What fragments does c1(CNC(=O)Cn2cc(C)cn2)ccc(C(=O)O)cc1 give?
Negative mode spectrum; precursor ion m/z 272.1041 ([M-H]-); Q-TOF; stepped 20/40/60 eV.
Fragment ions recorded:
- Tall, above 30% of base peak: 272.105; 148.077; 228.115; 138.067
- Medium, 5-30%: 104.051; 95.062
- Short, below 5%: 201.100; 132.046
CCS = 168.8
